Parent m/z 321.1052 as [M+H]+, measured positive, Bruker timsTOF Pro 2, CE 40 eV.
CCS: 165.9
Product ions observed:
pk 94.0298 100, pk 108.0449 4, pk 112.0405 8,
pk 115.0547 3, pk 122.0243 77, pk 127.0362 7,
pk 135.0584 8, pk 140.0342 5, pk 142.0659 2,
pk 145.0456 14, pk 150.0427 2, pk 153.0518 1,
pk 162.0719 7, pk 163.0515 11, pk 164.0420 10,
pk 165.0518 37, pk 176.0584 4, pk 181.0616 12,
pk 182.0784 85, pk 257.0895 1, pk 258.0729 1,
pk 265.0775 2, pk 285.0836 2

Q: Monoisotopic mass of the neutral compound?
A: 320.0972
Q: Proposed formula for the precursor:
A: C16H15F2N2O3+
Q: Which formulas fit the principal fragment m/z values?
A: 182.0784 C10H10F2N+, 181.0616 C8H9N2O3+, 165.0518 C10H7F2+, 164.0420 C10H6F2+, 127.0362 C7H5F2+
Q: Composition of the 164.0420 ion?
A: C10H6F2+
Q: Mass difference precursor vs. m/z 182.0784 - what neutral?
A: C6H5NO3
Q: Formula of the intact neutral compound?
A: C16H14F2N2O3
Q: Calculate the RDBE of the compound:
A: 10
Q: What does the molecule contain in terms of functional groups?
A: amide, phenol, alcohol, benzene ring, pyridine, pyrrolidine, aryl fluoride
Q: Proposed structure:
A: O=C(c1ncccc1O)N1CC(O)CC1c1cc(F)ccc1F
